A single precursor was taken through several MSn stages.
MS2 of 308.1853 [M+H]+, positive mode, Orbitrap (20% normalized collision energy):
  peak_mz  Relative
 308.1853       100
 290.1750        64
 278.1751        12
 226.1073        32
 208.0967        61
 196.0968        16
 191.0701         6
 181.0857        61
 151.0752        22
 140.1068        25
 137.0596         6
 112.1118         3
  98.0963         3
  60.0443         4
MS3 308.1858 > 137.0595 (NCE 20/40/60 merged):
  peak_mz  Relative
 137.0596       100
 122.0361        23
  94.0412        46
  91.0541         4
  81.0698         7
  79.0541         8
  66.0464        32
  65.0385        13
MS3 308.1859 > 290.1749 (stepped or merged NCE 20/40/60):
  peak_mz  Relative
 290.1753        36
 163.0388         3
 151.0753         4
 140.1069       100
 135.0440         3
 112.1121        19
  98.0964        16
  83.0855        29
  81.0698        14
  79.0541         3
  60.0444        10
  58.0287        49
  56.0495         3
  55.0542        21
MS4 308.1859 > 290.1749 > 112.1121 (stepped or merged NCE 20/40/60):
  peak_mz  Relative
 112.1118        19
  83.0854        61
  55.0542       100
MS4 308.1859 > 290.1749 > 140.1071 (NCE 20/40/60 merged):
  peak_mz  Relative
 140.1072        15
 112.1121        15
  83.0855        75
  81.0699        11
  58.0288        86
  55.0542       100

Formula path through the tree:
C17H26NO4+ -(C9H17NO2)-> C8H9O2+
C17H26NO4+ -(H2O)-> C17H24NO3+ -(C10H10O3)-> C7H14N+
C17H26NO4+ -(H2O)-> C17H24NO3+ -(C9H10O2)-> C8H14NO+
{"formula": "C17H25NO4", "smiles": "CCOc1cc(CO)ccc1OCC(=O)NC1CCCCC1", "name": "N-cyclohexyl-2-[2-ethoxy-4-(hydroxymethyl)phenoxy]acetamide"}
